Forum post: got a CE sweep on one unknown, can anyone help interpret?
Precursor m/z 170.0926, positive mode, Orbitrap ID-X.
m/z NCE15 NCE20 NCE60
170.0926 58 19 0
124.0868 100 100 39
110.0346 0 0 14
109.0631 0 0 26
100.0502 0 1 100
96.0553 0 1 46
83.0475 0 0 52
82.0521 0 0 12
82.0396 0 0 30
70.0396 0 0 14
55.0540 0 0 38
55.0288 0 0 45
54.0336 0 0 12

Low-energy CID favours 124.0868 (C6H10N3+), whereas high-energy CID favours 100.0502 (C3H6N3O+).
Q: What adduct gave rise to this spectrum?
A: [M+H]+
Q: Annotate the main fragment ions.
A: 124.0868 C6H10N3+; 110.0346 C4H4N3O+; 109.0631 C5H7N3+; 100.0502 C3H6N3O+; 96.0553 C4H6N3+; 83.0475 C3H5N3+; 82.0396 C3H4N3+; 70.0396 C2H4N3+
Q: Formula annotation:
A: C7H11N3O2
Q: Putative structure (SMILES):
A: CC(C)C(C(=O)O)c1ncn[nH]1
